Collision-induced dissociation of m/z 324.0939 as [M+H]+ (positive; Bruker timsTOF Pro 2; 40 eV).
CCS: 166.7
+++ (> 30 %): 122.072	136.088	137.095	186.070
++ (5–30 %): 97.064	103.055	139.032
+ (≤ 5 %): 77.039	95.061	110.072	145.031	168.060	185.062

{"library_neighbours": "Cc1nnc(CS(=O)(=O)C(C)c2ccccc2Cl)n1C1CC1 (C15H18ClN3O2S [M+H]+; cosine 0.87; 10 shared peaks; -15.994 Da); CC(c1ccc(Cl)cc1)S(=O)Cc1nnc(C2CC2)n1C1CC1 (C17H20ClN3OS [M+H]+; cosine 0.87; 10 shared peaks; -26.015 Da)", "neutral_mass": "323.0859", "candidate_formulas": "C15H18ClN3OS (+2.2 ppm), C12H16ClF6N (-2.9 ppm), C10H12F3N5O4 (+7.7 ppm); 69 CHNOPSFCl formulas within 10 ppm", "formula": "C15H18ClN3OS", "smiles": "Cc1nnc(CS(=O)C(C)c2ccc(Cl)cc2)n1C1CC1"}
